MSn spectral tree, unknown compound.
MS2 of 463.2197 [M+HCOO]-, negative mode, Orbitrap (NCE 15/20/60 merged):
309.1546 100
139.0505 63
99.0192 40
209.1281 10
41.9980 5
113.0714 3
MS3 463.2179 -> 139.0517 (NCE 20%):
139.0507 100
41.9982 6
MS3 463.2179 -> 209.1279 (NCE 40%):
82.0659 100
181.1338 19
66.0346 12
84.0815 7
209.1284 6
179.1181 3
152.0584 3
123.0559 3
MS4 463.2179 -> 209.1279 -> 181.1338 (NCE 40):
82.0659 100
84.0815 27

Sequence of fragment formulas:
C22H31N4O7- -(C16H24N2O5)-> C6H7N2O2-
C22H31N4O7- -(C11H14N2O5)-> C11H17N2O2- -(CO)-> C10H17N2O-
What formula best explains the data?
C21H30N4O5
What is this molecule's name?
Z-Pro-leu-gly-NH2
Q: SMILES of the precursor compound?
CC(C)CC(NC(=O)C1CCCN1C(=O)OCc1ccccc1)C(=O)NCC(N)=O
